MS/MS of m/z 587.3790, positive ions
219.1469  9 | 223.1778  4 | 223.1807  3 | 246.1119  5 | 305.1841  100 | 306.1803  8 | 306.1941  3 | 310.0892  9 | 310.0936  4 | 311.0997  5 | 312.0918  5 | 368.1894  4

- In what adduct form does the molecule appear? [2M+Na]+
- neutral_monoisotopic_mass: 282.1943
- What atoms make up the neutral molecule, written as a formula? C15H26N2O3
- Precursor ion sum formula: C30H52N4NaO6+
- Assigned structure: C(CC1CCC1)C(=O)N1CCN(C(C)CC(=O)O)CC1
- Assigned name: 3-[4-(3-cyclobutylpropanoyl)piperazin-1-yl]butanoic acid
- Which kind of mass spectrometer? Bruker timsTOF Pro 2
- Collision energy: 40 eV
- CCS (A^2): 235.9
